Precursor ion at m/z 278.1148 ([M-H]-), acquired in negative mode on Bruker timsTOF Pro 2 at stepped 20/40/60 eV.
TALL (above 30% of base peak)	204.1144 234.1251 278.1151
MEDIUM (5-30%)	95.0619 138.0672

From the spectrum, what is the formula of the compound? C13H17N3O4
Putative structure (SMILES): Cc1n[nH]c(C(=O)N2CC3COCC3(C(=O)O)C2)c1C
What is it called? rac-(3aR,6aR)-5-(3,4-dimethyl-1H-pyrazole-5-carbonyl)-hexahydro-1H-furo[3,4-c]pyrrole-3a-carboxylic acid
